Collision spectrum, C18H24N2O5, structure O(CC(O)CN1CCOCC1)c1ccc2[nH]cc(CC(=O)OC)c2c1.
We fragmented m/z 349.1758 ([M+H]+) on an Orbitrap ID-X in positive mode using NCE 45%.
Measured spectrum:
84.0805: 7
86.0597: 5
100.0753: 100
122.0232: 20
126.0910: 27
130.0646: 5
144.1016: 93
184.0755: 43
190.0857: 5
218.0815: 6
244.0978: 6
265.1184: 13
